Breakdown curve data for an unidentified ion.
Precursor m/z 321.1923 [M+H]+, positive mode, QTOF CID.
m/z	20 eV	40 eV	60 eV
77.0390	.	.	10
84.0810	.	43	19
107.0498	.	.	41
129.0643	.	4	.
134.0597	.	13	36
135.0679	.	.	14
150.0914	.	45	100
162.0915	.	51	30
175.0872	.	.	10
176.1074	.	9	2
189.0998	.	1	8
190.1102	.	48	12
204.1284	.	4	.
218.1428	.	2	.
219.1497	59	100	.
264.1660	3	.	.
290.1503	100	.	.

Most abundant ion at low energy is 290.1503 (C15H20N3O3+); at high energy it is 150.0914 (C9H12NO+).
- Major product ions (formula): 290.1503 C15H20N3O3+, 219.1497 C13H19N2O+, 190.1102 C11H14N2O+, 162.0915 C10H12NO+, 150.0914 C9H12NO+, 134.0597 C8H8NO+, 107.0498 C7H7O+, 84.0810 C5H10N+
- Proposed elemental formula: C16H24N4O3
- Resolved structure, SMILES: CNC(=O)NC(=O)C(C)N1CCN(c2cccc(OC)c2)CC1
